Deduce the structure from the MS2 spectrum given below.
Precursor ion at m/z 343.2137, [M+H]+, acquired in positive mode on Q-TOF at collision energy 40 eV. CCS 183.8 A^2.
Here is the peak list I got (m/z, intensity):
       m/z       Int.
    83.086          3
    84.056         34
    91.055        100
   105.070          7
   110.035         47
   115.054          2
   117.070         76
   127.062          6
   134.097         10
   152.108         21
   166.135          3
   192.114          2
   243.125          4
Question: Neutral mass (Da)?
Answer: 342.2056
Question: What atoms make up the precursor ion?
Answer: C19H27N4O2+
Question: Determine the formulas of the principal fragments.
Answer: 117.070 C9H9+; 110.035 C4H4N3O+; 91.055 C7H7+
Question: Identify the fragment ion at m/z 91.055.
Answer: C7H7+
Question: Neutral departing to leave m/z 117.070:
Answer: C10H18N4O2
Question: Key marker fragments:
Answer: 91.055 = benzyl/tropylium
Question: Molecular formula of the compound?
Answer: C19H26N4O2
Question: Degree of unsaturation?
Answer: 9
Question: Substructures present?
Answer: alcohol; urea; benzene ring; pyrazole
Question: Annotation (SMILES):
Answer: O=C(Nc1ccnn1C1CCCCC1)NC(CO)Cc1ccccc1
